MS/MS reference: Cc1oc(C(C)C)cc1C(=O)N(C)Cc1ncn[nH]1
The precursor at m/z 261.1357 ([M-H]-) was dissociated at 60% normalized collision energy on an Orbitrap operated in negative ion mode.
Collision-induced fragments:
55.018 (27, C3H3O-), 68.025 (4, C2H2N3-), 81.034 (5, C5H5O-), 95.050 (4), 107.050 (13, C7H7O-), 107.061 (3), 111.067 (7, C4H7N4-), 121.065 (13, C8H9O-), 123.045 (4, C7H7O2-), 123.081 (100, C8H11O-), 137.048 (24), 180.102 (4, C10H14NO2-)
